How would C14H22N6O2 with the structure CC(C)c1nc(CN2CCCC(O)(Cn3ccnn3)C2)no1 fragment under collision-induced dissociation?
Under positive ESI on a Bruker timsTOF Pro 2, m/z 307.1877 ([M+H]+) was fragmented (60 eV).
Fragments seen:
dominant [over 30%]: 70.066,80.050,94.065,96.081,98.061,110.097,112.077,126.092,135.092 | intermediate [5 to 30%]: 82.065,84.081,108.081
CCS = 169.3
